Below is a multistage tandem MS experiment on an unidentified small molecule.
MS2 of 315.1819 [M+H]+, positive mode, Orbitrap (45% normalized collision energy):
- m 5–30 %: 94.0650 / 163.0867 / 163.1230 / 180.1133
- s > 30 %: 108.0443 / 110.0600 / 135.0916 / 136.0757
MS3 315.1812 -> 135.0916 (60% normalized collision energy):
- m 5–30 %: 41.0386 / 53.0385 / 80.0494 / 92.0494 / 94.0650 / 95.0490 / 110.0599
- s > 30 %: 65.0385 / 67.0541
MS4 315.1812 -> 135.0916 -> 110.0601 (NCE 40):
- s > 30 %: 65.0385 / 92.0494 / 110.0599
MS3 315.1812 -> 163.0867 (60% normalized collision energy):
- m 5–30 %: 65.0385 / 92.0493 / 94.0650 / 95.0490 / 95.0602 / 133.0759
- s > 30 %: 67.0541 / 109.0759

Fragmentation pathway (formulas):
C17H23N4O2+ -(C9H12N2O2)-> C8H11N2+
C17H23N4O2+ -(C8H12N2O)-> C9H11N2O+
Question: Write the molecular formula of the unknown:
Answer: C17H22N4O2
Question: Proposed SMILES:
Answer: CCOc1ncccc1CNC(=O)C1CCc2nc(C)[nH]c2C1
